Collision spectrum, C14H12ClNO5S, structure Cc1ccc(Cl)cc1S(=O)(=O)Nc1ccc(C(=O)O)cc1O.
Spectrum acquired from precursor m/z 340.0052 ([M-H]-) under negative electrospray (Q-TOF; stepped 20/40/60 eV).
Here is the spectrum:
[
106.029 | 22 C6H4NO-;
125.016 | 19 C7H6Cl-;
150.019 | 35 C7H4NO3-;
188.979 | 100 C7H6ClO2S-;
340.005 | 46 C14H11ClNO5S-
]
Ion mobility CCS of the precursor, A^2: 179.8
